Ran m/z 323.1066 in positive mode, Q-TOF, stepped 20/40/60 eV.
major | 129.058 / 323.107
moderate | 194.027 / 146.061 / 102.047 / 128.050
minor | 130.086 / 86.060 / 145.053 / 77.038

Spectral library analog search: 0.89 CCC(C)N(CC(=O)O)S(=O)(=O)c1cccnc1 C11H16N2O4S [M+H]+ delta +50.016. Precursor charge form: [M+H]+. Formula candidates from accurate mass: C11H21ClF2O6 (-0.5 ppm), C15H18N2O4S (+1.8 ppm), C13H21ClFN2O2P (-6.2 ppm); 68 CHNOPSFCl formulas within 10 ppm. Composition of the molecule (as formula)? C15H18N2O4S. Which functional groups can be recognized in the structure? alcohol, sulfonamide, benzene ring, pyridine, morpholine. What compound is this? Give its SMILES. CC1COC(CO)CN1S(=O)(=O)c1cccc2ncccc12.
